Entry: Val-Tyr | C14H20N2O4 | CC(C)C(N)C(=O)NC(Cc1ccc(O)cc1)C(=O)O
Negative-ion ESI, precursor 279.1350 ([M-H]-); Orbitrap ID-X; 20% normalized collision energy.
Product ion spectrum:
MAJOR: 279.1337 [C14H19N2O4-]. MODERATE: 115.0872 [C5H11N2O-], 119.0498 [C8H7O-], 173.0925 [C7H13N2O3-], 180.0660 [C9H10NO3-], 235.1442 [C13H19N2O2-]. MINOR: 163.0396 [C9H7O3-].
